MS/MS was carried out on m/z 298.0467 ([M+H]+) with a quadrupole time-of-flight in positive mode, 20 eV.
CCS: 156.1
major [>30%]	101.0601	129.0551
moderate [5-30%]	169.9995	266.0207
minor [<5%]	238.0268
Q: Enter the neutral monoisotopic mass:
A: 297.0395
Q: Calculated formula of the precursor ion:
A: C9H11F3N3O3S+
Q: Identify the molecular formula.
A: C9H10F3N3O3S
Q: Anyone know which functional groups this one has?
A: ester, amide, methoxy, trifluoromethyl
Q: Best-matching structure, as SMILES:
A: COC(=O)CCCC(=O)Nc1nnc(C(F)(F)F)s1
